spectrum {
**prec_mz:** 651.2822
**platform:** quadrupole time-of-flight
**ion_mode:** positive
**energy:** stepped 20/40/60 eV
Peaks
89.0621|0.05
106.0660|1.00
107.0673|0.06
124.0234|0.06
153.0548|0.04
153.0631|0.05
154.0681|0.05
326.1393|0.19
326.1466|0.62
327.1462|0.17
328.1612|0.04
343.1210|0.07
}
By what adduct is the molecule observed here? [2M+H]+. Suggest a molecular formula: C17H19N5S. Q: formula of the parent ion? C34H39N10S2+. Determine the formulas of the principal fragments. 154.0681 C8H12NS+, 106.0660 C7H8N+. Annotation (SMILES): Cc1ccc(-n2nnnc2SCCCc2ccncc2)cc1C.
